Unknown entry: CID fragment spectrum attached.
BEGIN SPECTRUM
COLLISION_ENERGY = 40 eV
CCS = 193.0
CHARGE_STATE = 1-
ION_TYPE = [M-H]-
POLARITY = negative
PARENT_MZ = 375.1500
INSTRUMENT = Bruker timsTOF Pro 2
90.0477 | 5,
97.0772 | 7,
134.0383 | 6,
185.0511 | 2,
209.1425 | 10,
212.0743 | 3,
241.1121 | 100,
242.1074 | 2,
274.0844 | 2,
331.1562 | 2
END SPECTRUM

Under [M-H]-, neutral M equals 375.1500 + 1.0073 = 376.1573 Da.
Formula: C18H24N4O3S, +1.0 ppm, RDBE 9 (one of 98 candidates at 10 ppm).
Fragment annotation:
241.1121 C10H17N4OS-, loss of C8H6O2
90.0477 C7H6-, loss of C11H17N4O3S
For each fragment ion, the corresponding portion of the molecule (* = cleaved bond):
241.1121 *Sc1nnc(N2CCOCC2)n1CC(C)C
90.0477 *Cc1ccc(*)cc1
These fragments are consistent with 4-({[4-(2-methylpropyl)-5-(morpholin-4-yl)-4H-1,2,4-triazol-3-yl]sulfanyl}methyl)benzoic acid, C18H24N4O3S (CC(C)Cn1c(SCc2ccc(C(=O)O)cc2)nnc1N1CCOCC1).
